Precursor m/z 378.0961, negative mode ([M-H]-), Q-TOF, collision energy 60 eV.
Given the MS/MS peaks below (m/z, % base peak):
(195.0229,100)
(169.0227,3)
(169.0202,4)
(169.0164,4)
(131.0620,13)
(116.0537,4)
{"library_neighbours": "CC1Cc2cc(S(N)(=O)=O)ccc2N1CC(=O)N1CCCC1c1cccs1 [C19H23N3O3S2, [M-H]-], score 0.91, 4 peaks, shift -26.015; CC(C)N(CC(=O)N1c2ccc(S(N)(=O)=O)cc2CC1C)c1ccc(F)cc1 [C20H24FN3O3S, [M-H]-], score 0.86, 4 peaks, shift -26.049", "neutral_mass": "379.1024", "formula": "C17H21N3O3S2", "fragments": "195.0229 C8H7N2O2S-; 169.0202 C7H7NO2S-", "smiles": "CC(c1cccs1)N(C)CC(=O)N1CCc2cc(S(N)(=O)=O)ccc21"}
